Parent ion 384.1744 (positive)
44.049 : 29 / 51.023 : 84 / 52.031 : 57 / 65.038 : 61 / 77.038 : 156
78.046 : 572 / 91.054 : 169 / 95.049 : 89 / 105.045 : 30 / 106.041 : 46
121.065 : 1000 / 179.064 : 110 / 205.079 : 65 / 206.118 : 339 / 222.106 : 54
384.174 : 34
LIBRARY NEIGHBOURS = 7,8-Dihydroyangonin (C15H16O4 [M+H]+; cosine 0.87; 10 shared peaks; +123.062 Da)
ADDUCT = [M+H]+
FORMULA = C21H25N3O2S
FRAGMENTS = 206.118 C12H16NO2+; 121.065 C8H9O+; 91.054 C7H7+; 78.046 C6H6+; 77.038 C6H5+
GROUPS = amide, methoxy, benzene ring, thiophene, pyrazole
SMILES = c1(OC)ccc(CCC(=O)NCCn2nc(C)c(-c3cccs3)c2C)cc1
INSTRUMENT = Orbitrap ID-X, MSn scans merged into one pseudo-MS2
COLLISION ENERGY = merged NCE 20/30/40/60
